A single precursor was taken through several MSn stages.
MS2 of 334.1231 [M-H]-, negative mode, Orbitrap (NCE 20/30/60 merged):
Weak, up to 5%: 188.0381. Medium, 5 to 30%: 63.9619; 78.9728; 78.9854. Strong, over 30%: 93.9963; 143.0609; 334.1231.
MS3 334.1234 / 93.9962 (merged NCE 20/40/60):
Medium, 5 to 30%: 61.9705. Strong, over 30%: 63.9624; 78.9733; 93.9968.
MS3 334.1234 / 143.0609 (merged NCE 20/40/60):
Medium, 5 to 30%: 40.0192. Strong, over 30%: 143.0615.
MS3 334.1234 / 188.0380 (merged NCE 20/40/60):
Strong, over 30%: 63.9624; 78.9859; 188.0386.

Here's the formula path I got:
C16H20N3O3S-, minus C15H16N2O gives CH4NO2S-
C16H20N3O3S-, minus C7H13NO3S gives C9H7N2-
Question: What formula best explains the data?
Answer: C16H21N3O3S
Question: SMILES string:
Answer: CS(=O)(=O)NC1CC(Cn2ccnc2-c2ccccc2)CC1O
